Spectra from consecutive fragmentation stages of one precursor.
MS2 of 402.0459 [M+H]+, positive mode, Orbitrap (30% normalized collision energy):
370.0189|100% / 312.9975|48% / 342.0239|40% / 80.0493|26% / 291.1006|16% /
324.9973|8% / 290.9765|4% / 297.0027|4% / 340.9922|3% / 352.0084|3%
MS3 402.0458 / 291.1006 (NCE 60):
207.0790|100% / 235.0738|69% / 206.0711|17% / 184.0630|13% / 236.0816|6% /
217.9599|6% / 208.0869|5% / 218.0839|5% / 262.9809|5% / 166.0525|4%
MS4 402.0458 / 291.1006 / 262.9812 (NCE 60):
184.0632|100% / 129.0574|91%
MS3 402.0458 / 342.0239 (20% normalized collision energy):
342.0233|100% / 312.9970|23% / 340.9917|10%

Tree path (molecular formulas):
C18H17BrN3O3+, minus CH4BrO gives C17H13N3O2+
C18H17BrN3O3+, minus C2H4O2 gives C16H13BrN3O+
What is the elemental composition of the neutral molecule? C18H16BrN3O3
Deduced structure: COC(=O)CCC1N=C(c2ccccn2)c2cc(Br)ccc2NC1=O
